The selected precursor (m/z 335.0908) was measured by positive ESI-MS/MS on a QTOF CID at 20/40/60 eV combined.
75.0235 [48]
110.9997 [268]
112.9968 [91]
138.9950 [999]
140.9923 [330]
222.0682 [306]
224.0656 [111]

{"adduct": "[M+H]+", "candidate_formulas": "C15H15ClN4O3 (+0.8 ppm), C9H16ClN8O2P (+3.9 ppm), C14H19ClO7 (+4.8 ppm); 98 CHNOPSFCl formulas within 10 ppm", "formula": "C15H15ClN4O3", "fragments": "222.0682 C12H13ClNO+, 138.9950 C7H4ClO+, 110.9997 C6H4Cl+", "groups": "carboxylic acid, amide, benzene ring, piperidine, aryl chloride", "smiles": "O=C(O)c1cn(C2CCCN(C(=O)c3ccccc3Cl)C2)nn1", "name": "1-[1-(2-chlorobenzoyl)piperidin-3-yl]-1H-1,2,3-triazole-4-carboxylic acid"}
